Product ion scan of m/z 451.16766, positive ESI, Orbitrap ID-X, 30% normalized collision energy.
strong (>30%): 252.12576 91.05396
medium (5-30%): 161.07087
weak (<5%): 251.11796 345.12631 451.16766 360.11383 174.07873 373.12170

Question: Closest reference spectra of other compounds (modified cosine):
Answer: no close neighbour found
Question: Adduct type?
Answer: [M+H]+
Question: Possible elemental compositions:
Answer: C19H28ClF5O4 (+1.7 ppm), C17H27F5N2O4S (-1.7 ppm), C25H26N2O4S (-2.1 ppm), C13H29F2N6O5PS (-4.9 ppm); 126 CHNOPSFCl formulas within 5 ppm
Question: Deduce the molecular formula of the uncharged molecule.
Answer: C25H26N2O4S
Question: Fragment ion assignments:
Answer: 251.11796 C16H15N2O+, 161.07087 C9H9N2O+, 91.05396 C7H7+
Question: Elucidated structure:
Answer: CCOc1ccc(C)cc1S(=O)(=O)Nc1ccc2c(c1)CCC(=O)N2Cc1ccccc1
